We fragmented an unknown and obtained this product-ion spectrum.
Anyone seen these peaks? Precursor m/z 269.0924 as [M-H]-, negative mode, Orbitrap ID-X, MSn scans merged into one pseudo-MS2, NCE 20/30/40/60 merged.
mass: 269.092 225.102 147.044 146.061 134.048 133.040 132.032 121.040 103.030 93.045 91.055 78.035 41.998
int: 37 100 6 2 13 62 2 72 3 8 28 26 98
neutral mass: 270.1004
precursor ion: C15H13N2O3-
fragments: 225.102 C14H13N2O-, 133.040 C7H5N2O-, 121.040 C6H5N2O-, 91.055 C7H7-, 41.998 CNO-
neutral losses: CO2 (carbon dioxide) to 225.102
diagnostic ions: 41.998 = cyanate
formula: C15H14N2O3
rdbe: 10
groups: carboxylic acid; amide; benzene ring; pyridine
smiles: O=C(NC(Cc1ccccc1)C(=O)O)c1cccnc1
